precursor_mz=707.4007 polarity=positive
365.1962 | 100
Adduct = [2M+Na]+
Formula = C19H26N4O2
Instrument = Bruker timsTOF Pro 2
Collision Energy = stepped 20/40/60 eV
Ccs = 262.8
